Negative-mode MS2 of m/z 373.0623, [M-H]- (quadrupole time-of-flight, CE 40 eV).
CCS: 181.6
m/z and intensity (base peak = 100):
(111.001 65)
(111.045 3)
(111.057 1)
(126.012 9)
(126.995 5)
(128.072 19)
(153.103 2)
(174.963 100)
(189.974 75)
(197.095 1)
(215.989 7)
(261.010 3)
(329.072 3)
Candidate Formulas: C15H19ClN2O5S (-2.0 ppm), C9H14F4N8S2 (-6.2 ppm), C11H14F4N4O4S (+6.4 ppm), C12H16F2O11 (+9.4 ppm); 175 CHNOPSFCl formulas within 10 ppm
Formula: C15H19ClN2O5S
Smiles: C=CCCC(NC(=O)C(C)NS(=O)(=O)c1ccc(Cl)cc1)C(=O)O
Name: 2-[2-(4-chlorobenzenesulfonamido)propanamido]hex-5-enoic acid
